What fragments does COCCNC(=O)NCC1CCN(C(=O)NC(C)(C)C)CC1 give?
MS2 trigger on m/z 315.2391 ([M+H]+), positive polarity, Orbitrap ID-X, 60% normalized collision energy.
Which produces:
44.0493 24 C2H6N+
76.0753 12 C3H10NO+
81.0695 3 C6H9+
96.0804 3 C6H10N+
98.0960 49 C6H12N+
124.0753 2 C7H10NO+
141.1018 100 C7H13N2O+
167.0812 3 C8H11N2O2+
210.1237 2 C10H16N3O2+
